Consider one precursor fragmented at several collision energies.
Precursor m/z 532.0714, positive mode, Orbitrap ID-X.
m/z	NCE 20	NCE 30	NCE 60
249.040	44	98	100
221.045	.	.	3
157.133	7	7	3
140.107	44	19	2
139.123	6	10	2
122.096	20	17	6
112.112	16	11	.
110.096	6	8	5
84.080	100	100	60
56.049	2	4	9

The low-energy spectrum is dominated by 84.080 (C5H10N+), the high-energy spectrum by 249.040 (C13H6F3NO+).
{"adduct": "[M+H]+", "formula": "C21H21F3IN3O2", "class": "Benzenoids > Benzene and substituted derivatives > Benzoic acids and derivatives", "smiles": "O=C(c1ccc(F)c(F)c1Nc1ccc(I)cc1F)N1CC(O)(C2CCCCN2)C1", "name": "Cobimetinib"}
